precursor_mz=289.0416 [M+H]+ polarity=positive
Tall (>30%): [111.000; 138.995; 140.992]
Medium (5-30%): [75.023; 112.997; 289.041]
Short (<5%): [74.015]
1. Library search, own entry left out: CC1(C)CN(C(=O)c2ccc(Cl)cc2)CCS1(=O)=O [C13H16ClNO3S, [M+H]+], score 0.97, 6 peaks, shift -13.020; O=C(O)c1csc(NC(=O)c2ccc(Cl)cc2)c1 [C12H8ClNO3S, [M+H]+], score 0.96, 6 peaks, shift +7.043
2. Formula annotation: C11H13ClN2O3S
3. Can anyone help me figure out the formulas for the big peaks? 138.995 C7H4ClO+; 111.000 C6H4Cl+; 75.023 C6H3+; 74.015 C6H2+
4. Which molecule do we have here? 1-(4-chlorobenzoyl)pyrrolidine-3-sulfonamide
5. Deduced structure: NS(=O)(=O)C1CCN(C(=O)c2ccc(Cl)cc2)C1
6. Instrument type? Bruker timsTOF Pro 2
7. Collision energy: 20/40/60 eV combined
8. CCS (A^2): 160.0
